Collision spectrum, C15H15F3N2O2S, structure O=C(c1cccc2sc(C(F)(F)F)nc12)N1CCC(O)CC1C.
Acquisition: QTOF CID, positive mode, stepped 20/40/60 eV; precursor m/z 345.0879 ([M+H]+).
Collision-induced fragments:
| m/z | rel. int. | ion |
|---|---|---|
| 345.0883 | 336 | C15H16F3N2O2S+ |
| 327.0780 | 29 | C15H14F3N2OS+ |
| 248.0014 | 22 |  |
| 247.0154 | 21 | C9H6F3N2OS+ |
| 229.9900 | 999 | C9H3F3NOS+ |
| 201.9940 | 288 | C8H3F3NS+ |
| 132.9985 | 128 |  |
| 106.9952 | 38 |  |
| 98.0967 | 42 | C6H12N+ |
Ion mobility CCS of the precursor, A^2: 171.3
